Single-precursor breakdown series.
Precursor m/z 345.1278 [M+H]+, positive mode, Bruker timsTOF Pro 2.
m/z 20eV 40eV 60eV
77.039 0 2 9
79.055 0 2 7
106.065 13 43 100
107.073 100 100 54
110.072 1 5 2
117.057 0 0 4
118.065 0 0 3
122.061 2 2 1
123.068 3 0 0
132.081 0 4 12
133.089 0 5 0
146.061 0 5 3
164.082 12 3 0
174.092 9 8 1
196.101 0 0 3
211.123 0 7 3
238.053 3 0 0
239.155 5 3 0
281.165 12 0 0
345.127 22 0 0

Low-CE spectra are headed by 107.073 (C7H9N+); high-CE spectra are headed by 106.065 (C7H8N+).
{"fragments": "132.081 C9H10N+, 107.073 C7H9N+, 106.065 C7H8N+", "formula": "C18H20N2O3S", "smiles": "CC(=O)N1CCCc2ccc(S(=O)(=O)Nc3ccc(C)cc3)cc21"}
